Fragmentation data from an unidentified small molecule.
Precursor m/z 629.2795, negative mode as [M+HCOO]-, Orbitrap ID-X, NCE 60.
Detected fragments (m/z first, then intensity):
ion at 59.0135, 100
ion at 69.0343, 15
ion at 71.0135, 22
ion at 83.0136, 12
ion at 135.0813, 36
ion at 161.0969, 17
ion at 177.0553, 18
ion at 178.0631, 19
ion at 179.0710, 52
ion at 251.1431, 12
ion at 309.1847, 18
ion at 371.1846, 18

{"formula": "C29H44O12", "smiles": "CC1OC(OC2CC(O)C3(CO)C4C(O)CC5(C)C(C6=CC(=O)OC6)CCC5(O)C4CCC3(O)C2)C(O)C(O)C1O", "name": "ouabain", "main_family": "Apocynaceae"}
